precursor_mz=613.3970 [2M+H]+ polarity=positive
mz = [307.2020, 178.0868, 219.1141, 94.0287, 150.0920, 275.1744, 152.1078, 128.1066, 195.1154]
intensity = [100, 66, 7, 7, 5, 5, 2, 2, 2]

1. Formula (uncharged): C17H26N2O3
2. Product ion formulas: 307.2020 C17H27N2O3+; 219.1141 C12H15N2O2+; 178.0868 C10H12NO2+; 150.0920 C9H12NO+; 94.0287 C5H4NO+
3. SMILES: c1c(C(=O)N2CCC(COC)CC2)cc(CC(C)C)nc1O
4. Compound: 4-[4-(methoxymethyl)piperidine-1-carbonyl]-6-(2-methylpropyl)pyridin-2-ol
5. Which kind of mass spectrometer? Bruker timsTOF Pro 2
6. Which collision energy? 60 eV
7. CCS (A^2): 264.1
